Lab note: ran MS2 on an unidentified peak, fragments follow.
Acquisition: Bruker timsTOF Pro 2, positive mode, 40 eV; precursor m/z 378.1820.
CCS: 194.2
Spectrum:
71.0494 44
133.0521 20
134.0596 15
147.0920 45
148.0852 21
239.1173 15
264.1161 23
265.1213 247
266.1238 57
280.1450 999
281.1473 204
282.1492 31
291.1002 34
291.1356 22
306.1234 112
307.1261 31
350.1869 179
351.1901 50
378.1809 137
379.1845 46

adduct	[M+H]+
formula	C22H23N3O3
smiles	COc1ccccc1-c1cc(NC(=O)C2CCCO2)n(-c2ccc(C)cc2)n1
